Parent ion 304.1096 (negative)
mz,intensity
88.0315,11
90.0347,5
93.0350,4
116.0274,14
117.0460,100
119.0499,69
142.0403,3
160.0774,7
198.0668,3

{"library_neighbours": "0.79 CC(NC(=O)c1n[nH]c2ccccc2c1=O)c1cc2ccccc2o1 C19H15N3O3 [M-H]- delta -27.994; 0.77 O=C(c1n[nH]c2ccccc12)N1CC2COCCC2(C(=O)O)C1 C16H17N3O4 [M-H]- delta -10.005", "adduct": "[M-H]-", "candidate_formulas": "C18H15N3O2 (+1.5 ppm), C15H16FN3O3 (-2.3 ppm), C15H19N3O2S (-9.6 ppm); 39 CHNOPSFCl formulas within 10 ppm", "formula": "C18H15N3O2", "precursor_ion": "C18H14N3O2-", "smiles": "CC(NC(=O)c1n[nH]c2ccccc12)c1cc2ccccc2o1", "instrument": "Bruker timsTOF Pro 2", "collision_energy": "60 eV", "ccs": "180.2"}
